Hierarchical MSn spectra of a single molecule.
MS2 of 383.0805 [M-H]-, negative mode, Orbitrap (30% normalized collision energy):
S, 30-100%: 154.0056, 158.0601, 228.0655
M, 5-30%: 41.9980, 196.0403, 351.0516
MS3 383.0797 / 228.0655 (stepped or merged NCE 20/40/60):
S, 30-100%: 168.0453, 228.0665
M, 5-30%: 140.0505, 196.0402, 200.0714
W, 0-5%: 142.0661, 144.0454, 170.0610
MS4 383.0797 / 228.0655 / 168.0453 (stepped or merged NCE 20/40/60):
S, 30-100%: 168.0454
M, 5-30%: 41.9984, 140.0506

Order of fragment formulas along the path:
C20H16ClN2O4-, minus C7H6ClNO gives C13H10NO3-, minus C2H4O2 gives C11H6NO-
FORMULA: C20H17ClN2O4
SMILES: COC(=O)C(Cc1cc(=O)[nH]c2ccccc12)NC(=O)c1ccc(Cl)cc1
NAME: Rebamipide methyl ester
